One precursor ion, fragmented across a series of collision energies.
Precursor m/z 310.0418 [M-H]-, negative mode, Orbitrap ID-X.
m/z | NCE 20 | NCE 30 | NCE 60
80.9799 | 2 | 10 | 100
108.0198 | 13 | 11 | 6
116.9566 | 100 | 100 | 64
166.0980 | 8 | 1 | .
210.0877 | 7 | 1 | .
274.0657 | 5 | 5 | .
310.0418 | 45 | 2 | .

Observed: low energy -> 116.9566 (C4H2ClS-) base peak; high energy -> 80.9799 (C4HS-) base peak.
Question: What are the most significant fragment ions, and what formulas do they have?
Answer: 116.9566 C4H2ClS-; 108.0198 C4H2N3O-; 80.9799 C4HS-
Question: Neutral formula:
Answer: C13H14ClN3O2S
Question: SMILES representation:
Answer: O=C(Nc1cnn(CC2CCCO2)c1)c1ccc(Cl)s1
